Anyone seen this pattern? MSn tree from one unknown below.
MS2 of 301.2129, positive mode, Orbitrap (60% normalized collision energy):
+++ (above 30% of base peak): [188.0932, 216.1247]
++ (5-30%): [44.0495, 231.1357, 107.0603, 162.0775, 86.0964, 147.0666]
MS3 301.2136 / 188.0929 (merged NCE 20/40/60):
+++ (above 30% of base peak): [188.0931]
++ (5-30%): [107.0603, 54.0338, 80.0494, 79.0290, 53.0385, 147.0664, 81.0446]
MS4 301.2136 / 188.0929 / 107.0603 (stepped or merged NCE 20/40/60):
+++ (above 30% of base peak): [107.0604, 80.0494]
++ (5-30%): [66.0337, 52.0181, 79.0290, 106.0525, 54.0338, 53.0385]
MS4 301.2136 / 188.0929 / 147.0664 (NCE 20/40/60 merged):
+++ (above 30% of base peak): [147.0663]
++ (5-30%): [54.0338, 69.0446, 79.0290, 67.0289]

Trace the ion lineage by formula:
C16H25N6+, minus C7H15N gives C9H10N5+, minus C2H3N gives C7H7N4+
Anyone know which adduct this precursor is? [M+H]+
Molecular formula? C16H24N6
Enter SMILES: CC(C)N1CCN(c2ccc3nnc(C4CCC4)n3n2)CC1
Identity: 1-{3-CYCLOBUTYL-[1,2,4]TRIAZOLO[4,3-B]PYRIDAZIN-6-YL}-4-(PROPAN-2-YL)PIPERAZINE
